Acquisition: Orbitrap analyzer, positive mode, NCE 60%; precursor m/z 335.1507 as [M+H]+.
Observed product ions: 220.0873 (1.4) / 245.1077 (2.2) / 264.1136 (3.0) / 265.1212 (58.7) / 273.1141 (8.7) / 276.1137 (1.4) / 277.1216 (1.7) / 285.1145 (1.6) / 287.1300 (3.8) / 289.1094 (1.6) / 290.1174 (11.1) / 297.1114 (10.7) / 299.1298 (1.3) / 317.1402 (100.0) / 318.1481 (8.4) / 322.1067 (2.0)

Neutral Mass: 334.1430
Neutral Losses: H2O (water) to 317.1402
Formula: C19H18N4O2
Class: Benzenoids / Indanes
Smiles: OCCn1cc(-c2ccc3c(c2)CCC3=NO)c(-c2ccncc2)n1
